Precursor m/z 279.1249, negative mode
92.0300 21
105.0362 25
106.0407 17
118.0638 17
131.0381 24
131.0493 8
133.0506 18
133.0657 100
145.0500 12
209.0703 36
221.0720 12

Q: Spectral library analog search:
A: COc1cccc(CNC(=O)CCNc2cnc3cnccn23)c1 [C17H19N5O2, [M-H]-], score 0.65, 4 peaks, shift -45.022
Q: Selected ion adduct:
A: [M-H]-
Q: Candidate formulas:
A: C16H16N4O (-0.8 ppm), C15H21ClN2O (-7.4 ppm), C12H24O5S (-8.1 ppm), C8H17FN6O4 (+9.4 ppm); 20 CHNOPSFCl formulas within 10 ppm
Q: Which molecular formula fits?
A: C16H16N4O
Q: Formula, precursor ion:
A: C16H15N4O-
Q: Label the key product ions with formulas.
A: 209.0703 C13H9N2O-; 133.0657 C9H9O-; 133.0506 C6H5N4-
Q: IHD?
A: 11
Q: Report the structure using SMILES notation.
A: Cc1cnc(N2CCc3cc(O)c(C)cc3C2)c(C#N)n1
Q: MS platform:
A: Bruker timsTOF Pro 2
Q: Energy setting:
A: 60 eV
Q: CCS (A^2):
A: 174.1
